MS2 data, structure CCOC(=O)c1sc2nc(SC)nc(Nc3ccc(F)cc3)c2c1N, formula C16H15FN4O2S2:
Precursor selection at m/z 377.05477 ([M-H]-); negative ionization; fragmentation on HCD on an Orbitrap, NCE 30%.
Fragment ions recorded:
# +++ above 30% of base peak
303.01689, 331.01189, 349.02251, 377.05392
# ++ 5-30%
255.01359, 256.02149
# + below 5%
305.03291
